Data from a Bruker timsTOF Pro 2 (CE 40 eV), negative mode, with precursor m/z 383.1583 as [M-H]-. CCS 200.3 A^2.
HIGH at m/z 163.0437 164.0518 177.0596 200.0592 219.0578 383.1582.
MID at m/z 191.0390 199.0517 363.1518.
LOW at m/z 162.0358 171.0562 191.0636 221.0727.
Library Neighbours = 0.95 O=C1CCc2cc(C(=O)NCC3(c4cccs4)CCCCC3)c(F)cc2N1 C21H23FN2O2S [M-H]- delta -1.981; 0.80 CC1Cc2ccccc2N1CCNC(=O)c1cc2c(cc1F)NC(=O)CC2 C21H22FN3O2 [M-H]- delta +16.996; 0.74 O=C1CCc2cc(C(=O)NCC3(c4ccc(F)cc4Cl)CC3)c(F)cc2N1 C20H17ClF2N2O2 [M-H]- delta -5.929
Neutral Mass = 384.1649
Formula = C22H22F2N2O2
Fragments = 219.0578 C11H8FN2O2-, 200.0592 C11H8N2O2-, 177.0596 C10H8FNO-, 164.0518 C9H7FNO-, 163.0437 C9H6FNO-
Rdbe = 12
Smiles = O=C1CCc2cc(C(=O)NCC3(c4ccc(F)cc4)CCCC3)c(F)cc2N1
